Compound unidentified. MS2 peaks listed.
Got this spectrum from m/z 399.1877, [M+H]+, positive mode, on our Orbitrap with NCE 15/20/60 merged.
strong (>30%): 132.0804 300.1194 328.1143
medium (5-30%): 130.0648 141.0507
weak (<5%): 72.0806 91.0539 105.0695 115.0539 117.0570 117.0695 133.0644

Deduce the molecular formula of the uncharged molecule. C23H24F2N2O2
Best-matching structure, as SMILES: O=C(C1Cc2ccccc2CN1C(=O)Cc1ccc(C(F)F)cc1)N1CCCC1
